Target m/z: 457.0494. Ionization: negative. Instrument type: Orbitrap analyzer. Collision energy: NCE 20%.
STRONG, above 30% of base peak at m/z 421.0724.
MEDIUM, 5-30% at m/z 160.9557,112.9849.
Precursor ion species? [M+Cl]-. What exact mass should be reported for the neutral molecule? 422.0800. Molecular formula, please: C20H20Cl2N2O4. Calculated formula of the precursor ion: C20H20Cl3N2O4-. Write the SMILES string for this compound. CN1C(=O)C(C)(C)COc2cc(NC(=O)COc3ccc(Cl)cc3Cl)ccc21.
